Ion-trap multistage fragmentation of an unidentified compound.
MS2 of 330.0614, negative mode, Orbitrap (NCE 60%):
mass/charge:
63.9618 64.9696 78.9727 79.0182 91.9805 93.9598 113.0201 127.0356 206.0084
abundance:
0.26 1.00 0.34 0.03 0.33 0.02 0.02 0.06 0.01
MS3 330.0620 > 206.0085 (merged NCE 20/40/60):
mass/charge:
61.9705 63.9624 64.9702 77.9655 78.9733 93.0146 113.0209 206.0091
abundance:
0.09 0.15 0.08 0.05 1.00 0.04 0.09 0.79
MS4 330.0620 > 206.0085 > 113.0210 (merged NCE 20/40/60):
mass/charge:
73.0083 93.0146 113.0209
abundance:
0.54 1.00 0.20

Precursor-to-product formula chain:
C14H14F2NO4S- -(C4H9FO3)-> C10H5FNOS-
Ionization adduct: [M-H]-. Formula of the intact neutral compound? C14H15F2NO4S. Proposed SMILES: COC(CNS(=O)(=O)Cc1cc(F)cc(F)c1)c1ccco1.
